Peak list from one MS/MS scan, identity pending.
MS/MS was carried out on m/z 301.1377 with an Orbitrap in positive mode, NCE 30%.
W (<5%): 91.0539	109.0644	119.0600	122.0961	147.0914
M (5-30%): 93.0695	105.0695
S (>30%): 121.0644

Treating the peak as [M+H]+ leaves a neutral of 301.1377 - 1.0073 = 300.1304 Da.
formula_candidates=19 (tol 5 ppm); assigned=C17H20N2OS; error=+2.6 ppm; rdbe=9
Explained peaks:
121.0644 C8H9O+, loss of C9H12N2S
105.0695 C8H9+, loss of C9H12N2OS
93.0695 C7H9+, loss of C10H12N2OS
91.0539 C7H7+, loss of C10H14N2OS; benzyl/tropylium
Best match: COc1ccccc1CNC(=S)NCCc1ccccc1 [C17H20N2OS]
